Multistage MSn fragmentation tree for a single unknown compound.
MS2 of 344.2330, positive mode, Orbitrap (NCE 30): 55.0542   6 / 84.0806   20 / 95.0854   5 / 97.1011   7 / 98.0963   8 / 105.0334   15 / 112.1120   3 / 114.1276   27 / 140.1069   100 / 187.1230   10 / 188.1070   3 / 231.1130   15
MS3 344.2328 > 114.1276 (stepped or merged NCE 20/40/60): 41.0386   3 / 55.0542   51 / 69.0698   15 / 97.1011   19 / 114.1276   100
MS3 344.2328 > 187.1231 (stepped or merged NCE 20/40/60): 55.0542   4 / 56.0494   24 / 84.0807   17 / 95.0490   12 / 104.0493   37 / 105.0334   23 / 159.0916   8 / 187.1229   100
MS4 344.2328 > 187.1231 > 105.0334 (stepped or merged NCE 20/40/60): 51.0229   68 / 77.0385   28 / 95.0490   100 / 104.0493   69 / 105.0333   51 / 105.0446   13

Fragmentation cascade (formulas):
C20H30N3O2+ -(C13H14N2O2)-> C7H16N+
C20H30N3O2+ -(C8H15NO2)-> C12H15N2+
ADDUCT	[M+H]+
FORMULA	C20H29N3O2
SMILES	CC(C)C1CCCN1C(=O)NC1CCN(C(=O)c2ccccc2)CC1
